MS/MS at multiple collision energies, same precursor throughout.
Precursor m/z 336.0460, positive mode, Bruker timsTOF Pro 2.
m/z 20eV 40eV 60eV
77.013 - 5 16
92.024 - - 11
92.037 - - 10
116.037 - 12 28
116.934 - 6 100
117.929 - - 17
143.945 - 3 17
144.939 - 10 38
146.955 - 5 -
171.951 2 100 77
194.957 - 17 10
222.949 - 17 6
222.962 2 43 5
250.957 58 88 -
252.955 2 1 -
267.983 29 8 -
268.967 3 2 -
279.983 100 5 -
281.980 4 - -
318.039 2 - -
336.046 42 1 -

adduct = [M+H]+
fragments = 279.983 C9H7BrN5O+, 267.983 C8H7BrN5O+, 250.957 C8H4BrN4O+, 222.962 C7H4BrN4+, 144.939 C3H2BrN2+, 92.024 C4H2N3+, 77.013 C4HN2+
formula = C13H14BrN5O
smiles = n1cc(Br)cn1-c1ccc(C(=O)NCCC2CC2)nn1
